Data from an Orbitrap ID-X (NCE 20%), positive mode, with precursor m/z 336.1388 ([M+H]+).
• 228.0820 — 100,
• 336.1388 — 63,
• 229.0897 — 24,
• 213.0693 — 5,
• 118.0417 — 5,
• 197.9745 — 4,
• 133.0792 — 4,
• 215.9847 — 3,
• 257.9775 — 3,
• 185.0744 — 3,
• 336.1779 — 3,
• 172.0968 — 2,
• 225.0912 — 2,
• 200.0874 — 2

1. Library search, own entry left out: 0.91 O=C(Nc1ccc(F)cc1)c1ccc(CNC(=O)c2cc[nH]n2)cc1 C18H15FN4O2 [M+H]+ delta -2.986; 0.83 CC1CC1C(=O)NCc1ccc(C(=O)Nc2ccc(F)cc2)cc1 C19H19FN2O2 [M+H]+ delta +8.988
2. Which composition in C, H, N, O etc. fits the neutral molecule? C21H18FNO2
3. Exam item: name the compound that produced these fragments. N-(4-fluorophenyl)-4-[(3-methylphenoxy)methyl]benzamide
4. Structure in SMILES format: Cc1cccc(OCc2ccc(C(=O)Nc3ccc(F)cc3)cc2)c1
